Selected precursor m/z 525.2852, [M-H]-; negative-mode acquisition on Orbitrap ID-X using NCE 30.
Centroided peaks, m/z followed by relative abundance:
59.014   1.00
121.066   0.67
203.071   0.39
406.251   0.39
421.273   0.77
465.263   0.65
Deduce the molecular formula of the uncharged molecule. C31H42O7
Output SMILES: CC(=O)OC1CC2(C)C(CCC3C4(C)C=CC(=O)C(C)C4C(O)C(=O)C32C)C1=C(CCC=C(C)C)C(=O)O
Give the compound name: Helvolinic acid
